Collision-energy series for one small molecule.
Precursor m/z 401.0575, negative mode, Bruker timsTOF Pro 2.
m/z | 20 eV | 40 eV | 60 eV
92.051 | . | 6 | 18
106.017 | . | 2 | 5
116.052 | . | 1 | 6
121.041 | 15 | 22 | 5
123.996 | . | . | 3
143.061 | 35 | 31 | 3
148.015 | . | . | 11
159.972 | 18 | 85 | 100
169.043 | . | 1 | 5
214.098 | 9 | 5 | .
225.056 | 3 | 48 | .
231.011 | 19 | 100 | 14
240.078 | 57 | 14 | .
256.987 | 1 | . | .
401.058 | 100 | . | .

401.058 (C19H15Cl2N4O2-) rules the low-energy spectrum, and 159.972 (C6H4Cl2N-) rules the high-energy one.
What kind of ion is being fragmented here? [M-H]-. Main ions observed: 240.078 C13H10N3O2-; 231.011 C9H9Cl2N2O-; 159.972 C6H4Cl2N-; 143.061 C9H7N2-; 121.041 C6H5N2O-; 92.051 C6H6N-. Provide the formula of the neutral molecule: C19H16Cl2N4O2. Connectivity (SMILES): CN(CC(=O)Nc1ccc(Cl)c(Cl)c1)C(=O)c1cnn(-c2ccccc2)c1.
